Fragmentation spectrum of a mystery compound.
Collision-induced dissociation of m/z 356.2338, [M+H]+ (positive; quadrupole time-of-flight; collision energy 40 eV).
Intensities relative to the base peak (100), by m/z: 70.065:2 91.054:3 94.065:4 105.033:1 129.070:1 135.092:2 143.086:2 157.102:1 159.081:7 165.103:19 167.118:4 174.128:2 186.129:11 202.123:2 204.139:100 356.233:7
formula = C21H29N3O2
groups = alcohol, tertiary amine, benzene ring, piperidine, imidazole
smiles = Cn1ccnc1C1OCCC1CN1CCC(CO)(c2ccccc2)CC1
